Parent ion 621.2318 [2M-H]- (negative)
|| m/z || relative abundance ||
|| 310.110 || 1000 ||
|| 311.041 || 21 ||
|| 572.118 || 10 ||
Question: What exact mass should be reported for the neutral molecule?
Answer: 311.1194
Question: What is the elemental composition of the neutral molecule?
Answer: C13H15F2N5O2
Question: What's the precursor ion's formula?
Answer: C26H29F4N10O4-
Question: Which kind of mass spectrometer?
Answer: Bruker timsTOF Pro 2
Question: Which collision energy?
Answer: 20 eV
Question: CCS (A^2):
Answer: 273.5
